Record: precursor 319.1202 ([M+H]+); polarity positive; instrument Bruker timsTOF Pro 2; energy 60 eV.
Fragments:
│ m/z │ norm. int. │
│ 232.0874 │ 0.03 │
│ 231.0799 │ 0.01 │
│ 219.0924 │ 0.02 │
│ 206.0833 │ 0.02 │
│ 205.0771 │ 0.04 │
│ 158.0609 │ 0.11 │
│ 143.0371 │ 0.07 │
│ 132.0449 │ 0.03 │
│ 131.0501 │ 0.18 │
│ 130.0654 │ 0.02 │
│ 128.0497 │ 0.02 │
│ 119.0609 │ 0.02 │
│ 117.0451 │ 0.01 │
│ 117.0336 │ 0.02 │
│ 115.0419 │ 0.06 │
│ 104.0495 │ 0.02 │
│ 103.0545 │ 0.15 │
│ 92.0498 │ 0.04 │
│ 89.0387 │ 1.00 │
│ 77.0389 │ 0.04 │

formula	C18H14N4O2
smiles	Cc1cccnc1-c1noc(-c2cc3ccccc3c(=O)n2C)n1
